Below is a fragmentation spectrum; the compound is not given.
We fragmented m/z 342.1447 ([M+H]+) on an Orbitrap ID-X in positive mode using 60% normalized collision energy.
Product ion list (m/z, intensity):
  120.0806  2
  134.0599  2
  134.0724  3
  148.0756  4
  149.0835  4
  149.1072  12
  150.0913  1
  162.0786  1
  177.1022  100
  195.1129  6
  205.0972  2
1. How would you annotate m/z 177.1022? C10H13N2O+
2. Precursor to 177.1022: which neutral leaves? C8H7NO3
3. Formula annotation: C18H19N3O4
4. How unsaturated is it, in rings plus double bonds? 11
5. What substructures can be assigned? amide, benzene ring
6. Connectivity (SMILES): CC1CCc2nn(CC(=O)Nc3ccc4c(c3)OCO4)c(=O)cc2C1
